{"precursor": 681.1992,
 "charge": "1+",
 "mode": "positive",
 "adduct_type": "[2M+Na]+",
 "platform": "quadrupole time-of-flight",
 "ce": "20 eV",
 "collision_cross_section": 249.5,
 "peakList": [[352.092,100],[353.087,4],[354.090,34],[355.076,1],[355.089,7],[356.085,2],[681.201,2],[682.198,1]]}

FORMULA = C16H16ClN5O
PRECURSOR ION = C32H32Cl2N10NaO2+
